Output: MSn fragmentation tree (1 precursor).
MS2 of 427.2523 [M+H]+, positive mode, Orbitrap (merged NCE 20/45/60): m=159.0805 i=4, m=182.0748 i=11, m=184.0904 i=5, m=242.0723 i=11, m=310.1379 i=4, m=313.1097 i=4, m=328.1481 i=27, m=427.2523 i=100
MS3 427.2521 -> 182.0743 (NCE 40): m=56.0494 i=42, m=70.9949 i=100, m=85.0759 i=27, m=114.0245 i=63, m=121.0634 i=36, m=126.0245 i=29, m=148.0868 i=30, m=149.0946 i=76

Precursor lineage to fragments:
C24H35N4OS+ -(C16H23NO)-> C8H12N3S+
Question: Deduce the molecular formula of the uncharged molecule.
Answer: C24H34N4OS
Question: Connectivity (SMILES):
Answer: CC1CCN(Cc2csc(N3CCN(C(=O)CCCc4ccccc4)CC3)n2)CC1
Question: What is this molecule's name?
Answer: 1-(4-{4-[(4-METHYLPIPERIDIN-1-YL)METHYL]-1,3-THIAZOL-2-YL}PIPERAZIN-1-YL)-4-PHENYLBUTAN-1-ONE
